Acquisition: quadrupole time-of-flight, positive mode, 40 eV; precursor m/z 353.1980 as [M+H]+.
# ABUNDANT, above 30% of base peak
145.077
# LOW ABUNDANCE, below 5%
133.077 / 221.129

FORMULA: C20H24N4O2
FRAGMENTS: 221.129 C12H17N2O2+, 145.077 C9H9N2+, 133.077 C8H9N2+
SMILES: COC1CC(COc2cccnc2)N(Cc2cnc3ccc(C)cn23)C1
